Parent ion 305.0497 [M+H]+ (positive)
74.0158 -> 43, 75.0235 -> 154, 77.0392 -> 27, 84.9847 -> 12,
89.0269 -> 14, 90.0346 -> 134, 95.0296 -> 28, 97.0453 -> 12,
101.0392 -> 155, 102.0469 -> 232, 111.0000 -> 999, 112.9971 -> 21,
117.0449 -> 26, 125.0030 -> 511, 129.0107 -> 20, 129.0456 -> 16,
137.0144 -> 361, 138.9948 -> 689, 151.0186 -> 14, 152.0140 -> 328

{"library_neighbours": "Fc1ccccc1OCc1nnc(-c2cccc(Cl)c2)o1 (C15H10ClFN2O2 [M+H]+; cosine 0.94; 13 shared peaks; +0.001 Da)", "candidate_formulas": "C17H14Cl2O (+0.8 ppm), C7H12Cl2F2N6O (+2.1 ppm), C15H10ClFN2O2 (+3.1 ppm), C9H13N4O4PS (+9.6 ppm), C13H18ClO2PS (-9.7 ppm); 69 CHNOPSFCl formulas within 10 ppm", "formula": "C15H10ClFN2O2", "fragments": "111.0000 C6H4Cl+", "smiles": "Fc1ccccc1OCc1nnc(-c2ccc(Cl)cc2)o1", "instrument": "Bruker timsTOF Pro 2", "collision_energy": "60 eV", "ccs": "169.2"}
